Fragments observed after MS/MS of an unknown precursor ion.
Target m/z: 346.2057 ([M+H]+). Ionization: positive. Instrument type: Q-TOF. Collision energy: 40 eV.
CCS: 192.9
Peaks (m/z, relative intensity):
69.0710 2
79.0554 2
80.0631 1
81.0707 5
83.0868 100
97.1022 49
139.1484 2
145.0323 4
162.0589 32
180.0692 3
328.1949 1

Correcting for [M+H]+, the parent compound comes out at 346.2057 - 1.0073 = 345.1984 Da.
Formula: C17H31NO4S, +3.0 ppm, RDBE 3 (one of 25 candidates at 10 ppm).
Identify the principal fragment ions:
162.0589 C6H12NO2S+, loss of C11H20O2
145.0323 C6H9O2S+, loss of C11H23NO2
97.1022 C7H13+, loss of C10H19NO4S
83.0868 C6H11+, loss of C11H21NO4S
81.0707 C6H9+, loss of C11H23NO4S
Cleaved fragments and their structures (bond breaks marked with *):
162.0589 *NCC1(*)CCS(=O)(=O)CC1
145.0323 *CC1(*)CCS(=O)(=O)CC1
81.0707 *C1CCC(*)CC1
Structure: CCCCC1CCC(C(=O)NCC2(O)CCS(=O)(=O)CC2)CC1 (C17H31NO4S).
